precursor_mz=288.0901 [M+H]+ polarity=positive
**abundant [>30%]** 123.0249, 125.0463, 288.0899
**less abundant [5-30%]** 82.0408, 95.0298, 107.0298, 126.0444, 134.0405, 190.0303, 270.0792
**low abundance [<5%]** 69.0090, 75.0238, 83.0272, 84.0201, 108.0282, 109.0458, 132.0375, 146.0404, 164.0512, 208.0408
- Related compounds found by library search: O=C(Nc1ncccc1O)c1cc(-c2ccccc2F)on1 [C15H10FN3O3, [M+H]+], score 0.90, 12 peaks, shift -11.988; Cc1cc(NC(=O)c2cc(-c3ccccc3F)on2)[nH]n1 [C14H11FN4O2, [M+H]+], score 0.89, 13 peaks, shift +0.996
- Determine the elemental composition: C13H10FN5O2
- What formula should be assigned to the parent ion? C13H11FN5O2+
- Substructure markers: 109.0458 = fluorobenzyl
- Structure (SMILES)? Cc1nc(NC(=O)c2cc(-c3ccccc3F)on2)n[nH]1
- Which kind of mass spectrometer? Bruker timsTOF Pro 2
- Energy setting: stepped 20/40/60 eV
